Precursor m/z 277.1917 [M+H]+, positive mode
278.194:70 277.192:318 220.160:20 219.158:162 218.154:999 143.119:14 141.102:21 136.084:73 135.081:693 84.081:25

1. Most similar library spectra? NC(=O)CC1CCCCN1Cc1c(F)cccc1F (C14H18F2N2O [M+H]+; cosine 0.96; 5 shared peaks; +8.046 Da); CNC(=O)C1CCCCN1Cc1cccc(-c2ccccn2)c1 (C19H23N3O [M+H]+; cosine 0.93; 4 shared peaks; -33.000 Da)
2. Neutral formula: C16H24N2O2
3. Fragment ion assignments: 218.154 C14H20NO+, 135.081 C9H11O+
4. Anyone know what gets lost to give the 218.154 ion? C2H5NO
5. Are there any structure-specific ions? 84.081 = tetrahydropyridinium (piperidine type)
6. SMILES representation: COc1cc(CN2CCCCC2CC(N)=O)ccc1C
7. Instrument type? Bruker timsTOF Pro 2
8. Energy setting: 20 eV
9. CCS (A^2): 167.3
